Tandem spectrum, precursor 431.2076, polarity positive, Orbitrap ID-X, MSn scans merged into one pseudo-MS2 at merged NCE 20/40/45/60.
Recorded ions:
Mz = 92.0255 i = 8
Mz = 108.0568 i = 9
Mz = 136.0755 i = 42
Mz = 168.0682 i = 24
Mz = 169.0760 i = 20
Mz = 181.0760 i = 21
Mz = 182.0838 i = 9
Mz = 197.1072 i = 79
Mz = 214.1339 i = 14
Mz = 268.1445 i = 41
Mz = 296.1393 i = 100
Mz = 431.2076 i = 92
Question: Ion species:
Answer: [M+H]+
Question: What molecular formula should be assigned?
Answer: C25H26N4O3
Question: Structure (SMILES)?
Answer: COc1cccc(N2CC(C(=O)N3CCC(c4ccc5cccnc5n4)CC3)CC2=O)c1
Question: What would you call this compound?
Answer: 1-(3-methoxyphenyl)-4-[4-(1,8-naphthyridin-2-yl)piperidine-1-carbonyl]pyrrolidin-2-one
